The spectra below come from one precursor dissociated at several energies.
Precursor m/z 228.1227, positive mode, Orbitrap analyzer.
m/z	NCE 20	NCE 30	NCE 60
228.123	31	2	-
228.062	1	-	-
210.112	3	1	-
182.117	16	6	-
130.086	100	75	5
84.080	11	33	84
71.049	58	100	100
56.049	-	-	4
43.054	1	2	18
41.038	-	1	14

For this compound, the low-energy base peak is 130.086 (C6H12NO2+) and the high-energy base peak is 71.049 (C4H7O+).
Give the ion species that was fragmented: [M+H]+. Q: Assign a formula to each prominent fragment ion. 182.117 C10H16NO2+; 130.086 C6H12NO2+; 84.080 C5H10N+; 71.049 C4H7O+; 43.054 C3H7+; 41.038 C3H5+. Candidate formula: C11H17NO4. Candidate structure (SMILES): O=C(O)C1CCCCN1C(=O)C1CCCO1.
